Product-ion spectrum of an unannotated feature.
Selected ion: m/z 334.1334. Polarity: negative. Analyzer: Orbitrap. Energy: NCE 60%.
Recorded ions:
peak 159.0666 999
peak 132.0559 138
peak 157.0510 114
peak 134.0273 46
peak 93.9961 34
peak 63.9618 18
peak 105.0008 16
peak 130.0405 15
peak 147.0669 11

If [M-H]- is correct, the neutral compound is 334.1334 + 1.0073 = 335.1407 Da.
Candidates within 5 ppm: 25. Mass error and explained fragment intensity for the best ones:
C15H21N5O2S -2.7 ppm, 100%
C13H15F2N9 -3.5 ppm, 95%
C15H18FN5O3 +3.9 ppm, 95%
m/z 93.9961 -> CH4NO2S- (from C15H21N5O2S); no match within C13H15F2N9.
Highest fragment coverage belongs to C15H21N5O2S, which deviates by -2.7 ppm and has RDBE 8.
The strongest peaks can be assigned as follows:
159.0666 C8H7N4-, loss of C7H13NO2S
157.0510 C8H5N4-, loss of C7H15NO2S
134.0273 C4H8NO2S-, loss of C11H12N4
132.0559 C7H6N3-, loss of C8H14N2O2S
93.9961 CH4NO2S-, loss of C14H16N4
Explained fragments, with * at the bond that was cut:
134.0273 *N(C)S(=O)(=O)C1CC1
132.0559 *c1ncnc2cc(C)[nH]c12
93.9961 *N(C)S(*)(=O)=O
The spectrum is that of N-methyl-N-[(1-{6-methyl-5H-pyrrolo[3,2-d]pyrimidin-4-yl}azetidin-3-yl)methyl]cyclopropanesulfonamide, C15H21N5O2S, SMILES Cc1cc2ncnc(N3CC(CN(C)S(=O)(=O)C4CC4)C3)c2[nH]1.
